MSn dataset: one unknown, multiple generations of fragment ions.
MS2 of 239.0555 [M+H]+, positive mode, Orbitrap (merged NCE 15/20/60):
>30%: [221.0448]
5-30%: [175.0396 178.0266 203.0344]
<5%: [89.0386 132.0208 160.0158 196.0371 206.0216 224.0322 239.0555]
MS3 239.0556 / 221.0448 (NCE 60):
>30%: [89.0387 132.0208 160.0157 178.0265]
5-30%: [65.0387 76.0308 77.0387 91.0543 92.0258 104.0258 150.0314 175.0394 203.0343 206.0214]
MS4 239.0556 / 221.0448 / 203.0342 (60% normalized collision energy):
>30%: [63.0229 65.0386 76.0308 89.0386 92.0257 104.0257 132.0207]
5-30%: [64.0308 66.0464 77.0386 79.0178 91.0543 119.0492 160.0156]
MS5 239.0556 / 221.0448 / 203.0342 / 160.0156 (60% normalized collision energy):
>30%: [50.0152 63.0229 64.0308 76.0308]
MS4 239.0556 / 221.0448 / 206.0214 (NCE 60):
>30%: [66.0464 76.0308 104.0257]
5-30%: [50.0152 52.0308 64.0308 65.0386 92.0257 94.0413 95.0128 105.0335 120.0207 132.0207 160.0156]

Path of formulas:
C11H11O6+, minus H2O gives C11H9O5+, minus H2O gives C11H7O4+, minus C2H3O gives C9H4O3+
C11H11O6+, minus H2O gives C11H9O5+, minus CH3 gives C10H6O5+
formula	C11H10O6
class	Benzenoids > Benzene and substituted derivatives > Benzoic acids and derivatives
smiles	COc1cc2c(c(O)c1C(=O)O)C(=O)OCC2
name	8-Hydroxy-6-methoxy-1-oxo-3,4-dihydroisochromene-7-carboxylic acid
